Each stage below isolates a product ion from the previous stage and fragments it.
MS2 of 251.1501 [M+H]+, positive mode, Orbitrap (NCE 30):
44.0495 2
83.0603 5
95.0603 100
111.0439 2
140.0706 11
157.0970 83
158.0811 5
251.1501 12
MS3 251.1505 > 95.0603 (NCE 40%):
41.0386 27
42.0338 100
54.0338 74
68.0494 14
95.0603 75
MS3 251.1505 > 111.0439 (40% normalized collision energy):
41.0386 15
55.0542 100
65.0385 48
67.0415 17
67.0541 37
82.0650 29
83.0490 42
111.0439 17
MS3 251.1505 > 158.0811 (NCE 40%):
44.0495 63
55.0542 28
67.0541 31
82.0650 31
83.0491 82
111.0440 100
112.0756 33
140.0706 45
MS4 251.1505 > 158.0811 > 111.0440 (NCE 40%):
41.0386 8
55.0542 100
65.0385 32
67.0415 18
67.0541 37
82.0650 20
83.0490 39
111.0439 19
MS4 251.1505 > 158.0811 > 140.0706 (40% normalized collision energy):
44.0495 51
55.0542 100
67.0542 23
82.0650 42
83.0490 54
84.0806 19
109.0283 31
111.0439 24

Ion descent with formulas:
C12H19N4O2+ -(C7H12N2O2)-> C5H7N2+
C12H19N4O2+ -(C6H12N4)-> C6H7O2+
{"formula": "C12H18N4O2", "smiles": "C1NCC2(C(=O)NCc3nc[nH]c3C)COCC12"}
